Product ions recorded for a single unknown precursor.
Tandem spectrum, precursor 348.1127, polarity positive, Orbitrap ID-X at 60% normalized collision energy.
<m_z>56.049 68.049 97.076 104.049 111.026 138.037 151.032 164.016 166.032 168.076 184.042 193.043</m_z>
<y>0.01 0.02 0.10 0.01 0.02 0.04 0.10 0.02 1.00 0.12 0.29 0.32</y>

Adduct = [M+H]+
Neutral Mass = 347.1052
Precursor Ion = C15H18N5O3S+
Fragments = 193.043 C9H9N2OS+; 168.076 C7H10N3O2+; 151.032 C7H7N2S+; 97.076 C5H9N2+
Formula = C15H17N5O3S
Rdbe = 10
Groups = imide, tertiary amine, urea, piperazine, thiophene, pyrimidine
Smiles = Cc1sc2nc(CN3CCN4C(=O)NC(=O)C4C3)[nH]c(=O)c2c1C
